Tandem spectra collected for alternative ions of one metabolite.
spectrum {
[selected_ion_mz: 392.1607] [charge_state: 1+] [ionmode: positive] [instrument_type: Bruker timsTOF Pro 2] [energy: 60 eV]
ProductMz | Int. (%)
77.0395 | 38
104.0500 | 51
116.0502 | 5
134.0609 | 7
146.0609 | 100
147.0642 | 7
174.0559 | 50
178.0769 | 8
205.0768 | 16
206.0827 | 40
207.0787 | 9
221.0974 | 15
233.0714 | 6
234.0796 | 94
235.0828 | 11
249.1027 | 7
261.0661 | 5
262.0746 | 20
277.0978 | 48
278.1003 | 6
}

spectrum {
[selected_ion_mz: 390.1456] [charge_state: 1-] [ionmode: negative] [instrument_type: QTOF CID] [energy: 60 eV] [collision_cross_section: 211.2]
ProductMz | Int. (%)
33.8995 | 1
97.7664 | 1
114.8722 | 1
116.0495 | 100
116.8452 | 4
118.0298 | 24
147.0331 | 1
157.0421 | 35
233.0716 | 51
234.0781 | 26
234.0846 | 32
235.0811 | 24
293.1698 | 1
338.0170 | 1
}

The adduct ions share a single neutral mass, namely 391.1534 from 392.1607 as [M+H]+; 391.1529 from 390.1456 as [M-H]-.
Q: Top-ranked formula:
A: C22H21N3O4
Q: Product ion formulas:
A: from the [M-H]- precursor, 233.0716 C15H9N2O-
Q: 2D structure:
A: COc1ccc(-c2nn(-c3ccccc3)cc2C(=O)N2CCC(C(=O)O)C2)cc1
